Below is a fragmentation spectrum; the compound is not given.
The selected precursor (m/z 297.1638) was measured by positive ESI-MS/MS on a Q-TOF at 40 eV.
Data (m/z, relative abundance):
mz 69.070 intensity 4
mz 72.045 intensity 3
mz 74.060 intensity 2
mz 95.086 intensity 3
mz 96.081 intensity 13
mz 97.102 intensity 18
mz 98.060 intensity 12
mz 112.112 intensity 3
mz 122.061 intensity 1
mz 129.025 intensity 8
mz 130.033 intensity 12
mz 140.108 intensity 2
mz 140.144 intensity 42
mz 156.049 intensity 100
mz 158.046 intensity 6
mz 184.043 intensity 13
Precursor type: [M+H]+. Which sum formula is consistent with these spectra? C15H24N2O2S. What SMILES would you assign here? Cc1nc(SC(C)C(=O)NCC2CCCCC2)oc1C. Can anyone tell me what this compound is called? N-(cyclohexylmethyl)-2-[(4,5-dimethyl-1,3-oxazol-2-yl)sulfanyl]propanamide.
